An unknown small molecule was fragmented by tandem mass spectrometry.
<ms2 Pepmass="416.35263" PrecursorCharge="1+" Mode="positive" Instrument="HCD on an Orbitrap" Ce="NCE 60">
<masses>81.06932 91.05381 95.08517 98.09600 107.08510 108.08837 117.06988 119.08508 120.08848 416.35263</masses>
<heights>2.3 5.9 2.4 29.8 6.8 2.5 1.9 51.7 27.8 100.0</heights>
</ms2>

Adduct [M+H]+ -> M = 416.35263 - 1.0073 = 415.3454 Da
Q: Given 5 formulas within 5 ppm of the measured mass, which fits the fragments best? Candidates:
C27H45NO2 +0.8 ppm, 77%
C20H45N7S -0.9 ppm, 31%
C20H42FN7O +4.5 ppm, 31%
C27H45NO2 explains the most fragment signal, so it is taken as the formula (+0.8 ppm, 6 rings plus double bonds).
How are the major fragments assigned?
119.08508 C9H11+, loss of C18H35NO2
107.08510 C8H11+, loss of C19H35NO2
98.09600 C6H12N+, loss of C21H34O2
91.05381 C7H7+, loss of C20H39NO2
Class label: Lipids and lipid-like molecules > Steroids and steroid derivatives > Steroidal alkaloids
Source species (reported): Fritillaria monantha, Fritillaria hupehensis, Fritillaria persica and others
Hit: Hupehenine, C27H45NO2, OC1CCC2(C)C(C1)C(O)CC1C3CCC4C(C)C5CCC(C)CN5CC4C3CC12
